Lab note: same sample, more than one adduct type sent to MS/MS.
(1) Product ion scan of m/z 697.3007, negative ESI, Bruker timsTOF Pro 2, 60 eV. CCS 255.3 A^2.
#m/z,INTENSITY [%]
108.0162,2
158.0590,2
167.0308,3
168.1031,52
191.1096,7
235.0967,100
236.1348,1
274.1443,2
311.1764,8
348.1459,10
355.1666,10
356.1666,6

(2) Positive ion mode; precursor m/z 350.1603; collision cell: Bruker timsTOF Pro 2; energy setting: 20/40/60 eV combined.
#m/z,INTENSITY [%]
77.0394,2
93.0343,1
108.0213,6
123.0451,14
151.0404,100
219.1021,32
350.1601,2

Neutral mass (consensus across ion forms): 349.1540 from 697.3007 as [2M-H]-, 349.1530 from 350.1603 as [M+H]+
formula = C18H23NO6
fragments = from the [M+H]+ precursor, 219.1021 C13H15O3+, 151.0404 C8H7O3+, 123.0451 C7H7O2+
smiles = COc1cc(C(=O)N2CCOCC2C(=O)O)ccc1OC1CCCC1
name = 4-[4-(cyclopentyloxy)-3-methoxybenzoyl]morpholine-3-carboxylic acid
